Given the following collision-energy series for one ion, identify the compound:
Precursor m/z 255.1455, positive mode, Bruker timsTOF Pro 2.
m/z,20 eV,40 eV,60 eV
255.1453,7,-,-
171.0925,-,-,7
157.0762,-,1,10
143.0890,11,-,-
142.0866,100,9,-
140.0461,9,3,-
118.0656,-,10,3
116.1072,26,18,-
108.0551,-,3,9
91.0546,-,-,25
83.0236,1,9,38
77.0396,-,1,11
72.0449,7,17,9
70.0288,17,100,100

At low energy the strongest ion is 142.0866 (C7H12NO2+), but at high energy 70.0288 (C3H4NO+) outgrows it.
What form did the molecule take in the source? [M+H]+. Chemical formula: C11H18N4O3. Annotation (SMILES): CCC1CN(C(=O)NCc2nc(C)no2)CCO1.
